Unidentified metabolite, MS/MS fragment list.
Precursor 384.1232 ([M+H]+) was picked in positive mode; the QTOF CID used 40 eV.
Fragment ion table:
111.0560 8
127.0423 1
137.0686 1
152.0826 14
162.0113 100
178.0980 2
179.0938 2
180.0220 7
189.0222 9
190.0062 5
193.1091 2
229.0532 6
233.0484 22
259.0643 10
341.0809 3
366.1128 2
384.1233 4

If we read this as [M+H]+, the neutral should be 384.1232 - 1.0073 = 383.1159 Da.
130 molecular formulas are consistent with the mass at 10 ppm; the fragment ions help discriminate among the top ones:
C17H17N7O2S -1.4 ppm, 100%
C14H15F2N7O4 +1.5 ppm, 100%
C19H18ClN5O2 +2.7 ppm, 100%
Coverage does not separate C19H18ClN5O2 from C17H17N7O2S; the formula is C19H18ClN5O2 (+2.7 ppm, RDBE 13).
Top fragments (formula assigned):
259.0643 C14H12ClN2O+, loss of C5H7N3O
233.0484 C12H10ClN2O+, loss of C7H9N3O
229.0532 C13H10ClN2+, loss of C6H9N3O2
190.0062 C10H5ClNO+, loss of C9H14N4O
189.0222 C10H6ClN2+, loss of C9H13N3O2
162.0113 C9H5ClN+, loss of C10H14N4O2
152.0826 C7H10N3O+, loss of C12H9ClN2O
111.0560 C5H7N2O+, loss of C14H12ClN3O
Explained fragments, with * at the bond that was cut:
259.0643 *CCN(CC*)C(=O)c1cc(Cl)c2ccccc2n1
190.0062 *C(=O)c1cc(Cl)c2ccccc2n1
162.0113 *c1cc(Cl)c2ccccc2n1
111.0560 *c1cc(OC)ncn1
Solution: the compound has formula C19H18ClN5O2 and SMILES COc1cc(N2CCN(C(=O)c3cc(Cl)c4ccccc4n3)CC2)ncn1.
